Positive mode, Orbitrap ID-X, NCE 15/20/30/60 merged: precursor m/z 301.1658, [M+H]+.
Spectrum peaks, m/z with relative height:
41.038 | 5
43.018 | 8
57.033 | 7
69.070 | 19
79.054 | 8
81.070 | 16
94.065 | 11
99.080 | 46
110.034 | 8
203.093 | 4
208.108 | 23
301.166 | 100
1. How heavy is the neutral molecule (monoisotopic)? 300.1586
2. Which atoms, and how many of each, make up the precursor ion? C16H21N4O2+
3. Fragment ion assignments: 208.108 C10H14N3O2+; 99.080 C6H11O+; 94.065 C6H8N+; 81.070 C6H9+; 69.070 C5H9+
4. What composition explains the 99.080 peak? C6H11O+
5. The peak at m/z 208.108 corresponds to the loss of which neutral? C6H7N
6. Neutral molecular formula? C16H20N4O2
7. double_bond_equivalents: 9
8. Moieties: urea; benzene ring; pyrazole
9. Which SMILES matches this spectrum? O=C(Nc1ccccc1)Nc1cnn(CC2CCOCC2)c1
